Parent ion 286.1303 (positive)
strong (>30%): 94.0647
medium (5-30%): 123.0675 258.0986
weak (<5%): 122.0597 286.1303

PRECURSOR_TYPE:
[M+H]+
Neutral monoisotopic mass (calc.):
285.1226
Which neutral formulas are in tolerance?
C14H15N5O2 (+1.6 ppm), C9H18F3N5S (-1.7 ppm), C8H21Cl2N7 (-1.8 ppm), C10H20FNO7 (+2.3 ppm), C14H23NOS2 (+3.2 ppm); 11 CHNOPSFCl formulas within 5 ppm
Proposed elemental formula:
C14H15N5O2
PRECURSOR_FORMULA:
C14H16N5O2+
Which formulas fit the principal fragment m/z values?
258.0986 C12H12N5O2+, 122.0597 C7H8NO+, 94.0647 C6H8N+
In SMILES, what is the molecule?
CCn1ncc2ncn(Cc3ccn(C)c(=O)c3)c(=O)c21
Instrument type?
Orbitrap ID-X
CE:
NCE 45
